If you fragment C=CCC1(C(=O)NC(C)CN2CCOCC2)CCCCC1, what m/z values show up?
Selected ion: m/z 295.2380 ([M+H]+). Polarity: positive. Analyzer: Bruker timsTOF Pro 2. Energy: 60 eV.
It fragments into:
77.039 ... 0.03 [C6H5+], 79.055 ... 0.16 [C6H7+], 81.034 ... 0.07 [C5H5O+], 81.071 ... 0.32 [C6H9+], 84.081 ... 0.03 [C5H10N+], 98.061 ... 0.04 [C5H8NO+], 99.068 ... 0.04 [C5H9NO+], 109.065 ... 0.10 [C7H9O+], 111.068 ... 0.03 [C6H9NO+], 112.076 ... 0.18 [C6H10NO+], 113.084 ... 0.04 [C6H11NO+], 124.076 ... 0.04 [C7H10NO+], 125.084 ... 0.08 [C7H11NO+], 126.092 ... 0.11 [C7H12NO+], 128.108 ... 0.02 [C7H14NO+], 138.092 ... 1.00 [C8H12NO+], 152.108 ... 0.12 [C9H14NO+], 166.124 ... 0.78 [C10H16NO+]
Collision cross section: 171.1
